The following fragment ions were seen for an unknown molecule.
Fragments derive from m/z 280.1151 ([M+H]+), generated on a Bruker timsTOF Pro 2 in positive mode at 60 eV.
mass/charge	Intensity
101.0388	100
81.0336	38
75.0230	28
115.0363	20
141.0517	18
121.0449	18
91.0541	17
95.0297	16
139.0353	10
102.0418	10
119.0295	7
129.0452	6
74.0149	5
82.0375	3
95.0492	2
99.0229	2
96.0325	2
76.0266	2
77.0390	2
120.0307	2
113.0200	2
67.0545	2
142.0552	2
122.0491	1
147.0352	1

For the [M+H]+ case the neutral comes to 280.1151 - 1.0073 = 279.1078 Da.
22 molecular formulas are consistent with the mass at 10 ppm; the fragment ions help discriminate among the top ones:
C10H13N7O3 -0.6 ppm, 86%
C15H15F2NO2 +2.6 ppm, 91%
C15H18FNOS -5.3 ppm, 75%
C18H14FNO +6.7 ppm, 75%
Preferred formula C15H15F2NO2 -- +2.6 ppm, RDBE 8, strongest fragment support.
How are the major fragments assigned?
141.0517 C8H7F2+, loss of C7H9NO2
139.0353 C8H5F2+, loss of C7H11NO2
121.0449 C8H6F+, loss of C7H10FNO2
119.0295 C8H4F+, loss of C7H12FNO2
115.0363 C6H5F2+, loss of C9H11NO2
101.0388 C8H5+, loss of C7H11F2NO2
91.0541 C7H7+, loss of C8H9F2NO2; benzyl/tropylium
81.0336 C5H5O+, loss of C10H11F2NO
75.0230 C6H3+, loss of C9H13F2NO2
Fragment-to-structure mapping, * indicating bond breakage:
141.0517 *C(C)c1ccc(F)c(F)c1
139.0353 *C(C)c1ccc(F)c(F)c1
115.0363 *c1ccc(F)c(F)c1
81.0336 *Cc1ccco1
Best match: CC(NC(=O)CCc1ccco1)c1ccc(F)c(F)c1 [C15H15F2NO2]
